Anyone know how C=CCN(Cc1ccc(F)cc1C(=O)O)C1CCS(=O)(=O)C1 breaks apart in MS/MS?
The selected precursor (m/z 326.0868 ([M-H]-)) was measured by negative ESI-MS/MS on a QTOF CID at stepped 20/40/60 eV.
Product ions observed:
mz,intensity
63.962,3
69.033,4
90.985,7
95.030,12
109.045,5
117.001,100
208.078,9
326.087,86
CCS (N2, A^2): 183.3
